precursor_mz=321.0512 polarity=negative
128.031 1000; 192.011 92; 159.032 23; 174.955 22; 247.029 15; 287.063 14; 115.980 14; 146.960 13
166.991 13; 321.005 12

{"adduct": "[M-H]-", "formula": "C15H12F2N2O2S", "smiles": "Fc1cc(F)cc(NC(=S)NCc2ccc3c(c2)OCO3)c1", "name": "N-(1,3-benzodioxol-5-ylmethyl)-N'-(3,5-difluorophenyl)thiourea", "instrument": "Orbitrap ID-X", "collision_energy": "NCE 30"}
